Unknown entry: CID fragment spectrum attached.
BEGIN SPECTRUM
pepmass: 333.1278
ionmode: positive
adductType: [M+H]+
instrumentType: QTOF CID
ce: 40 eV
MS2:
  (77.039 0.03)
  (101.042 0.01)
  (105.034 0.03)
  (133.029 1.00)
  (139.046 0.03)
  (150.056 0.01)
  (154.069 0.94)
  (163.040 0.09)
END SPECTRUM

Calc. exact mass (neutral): 332.1195. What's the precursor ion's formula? C17H21N2O3S+. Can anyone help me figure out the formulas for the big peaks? 163.040 C9H7O3+, 154.069 C8H12NS+, 133.029 C8H5O2+. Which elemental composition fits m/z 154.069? C8H12NS+. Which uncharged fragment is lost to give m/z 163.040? C8H14N2S. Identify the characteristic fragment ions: 105.034 = benzoyl; 77.039 = phenyl. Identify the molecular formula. C17H20N2O3S. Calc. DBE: 9. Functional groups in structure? amide; benzene ring; thiazole. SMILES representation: CCc1nc(CCNC(=O)c2ccc3c(c2)COCO3)sc1C.
